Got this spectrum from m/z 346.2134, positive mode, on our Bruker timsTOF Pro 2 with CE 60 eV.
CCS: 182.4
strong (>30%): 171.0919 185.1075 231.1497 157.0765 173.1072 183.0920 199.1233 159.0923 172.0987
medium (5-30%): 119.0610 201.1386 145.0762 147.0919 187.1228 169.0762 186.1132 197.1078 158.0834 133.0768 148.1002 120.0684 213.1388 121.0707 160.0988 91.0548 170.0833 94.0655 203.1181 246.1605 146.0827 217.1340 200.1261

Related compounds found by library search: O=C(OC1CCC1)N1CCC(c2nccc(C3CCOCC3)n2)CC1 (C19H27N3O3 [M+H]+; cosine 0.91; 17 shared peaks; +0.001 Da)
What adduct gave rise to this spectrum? [M+H]+
Possible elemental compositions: C19H27N3O3 (+2.6 ppm), C9H25F2N9O3 (+3.7 ppm), C16H31ClF3NO (+4.3 ppm), C14H25F2N7O (-7.9 ppm), C24H27NO (-9.1 ppm); 27 CHNOPSFCl formulas within 10 ppm
Molecular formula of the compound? C19H27N3O3
What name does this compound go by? cyclopropylmethyl 4-[4-(oxan-4-yl)pyrimidin-2-yl]piperidine-1-carboxylate
Annotation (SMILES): O=C(OCC1CC1)N1CCC(c2nccc(C3CCOCC3)n2)CC1
